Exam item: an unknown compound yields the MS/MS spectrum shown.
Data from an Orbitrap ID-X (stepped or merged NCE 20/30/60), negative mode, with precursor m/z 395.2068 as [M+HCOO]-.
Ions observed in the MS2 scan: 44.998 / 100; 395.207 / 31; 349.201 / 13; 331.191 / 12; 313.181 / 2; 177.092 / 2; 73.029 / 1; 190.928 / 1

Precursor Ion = C21H31O7-
Fragments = 349.201 C20H29O5-; 331.191 C20H27O4-
Formula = C20H30O5
Smiles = C12(CO)C(O)CCC(C)(C)C1CC(O)C13C(=O)C(=C)C(CCC21)C3O
Name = kamebakaurin
Main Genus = Isodon
